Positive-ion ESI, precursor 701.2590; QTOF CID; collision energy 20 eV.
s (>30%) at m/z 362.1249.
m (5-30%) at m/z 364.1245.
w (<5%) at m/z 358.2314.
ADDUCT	[2M+Na]+
FORMULA	C16H22ClN3O3
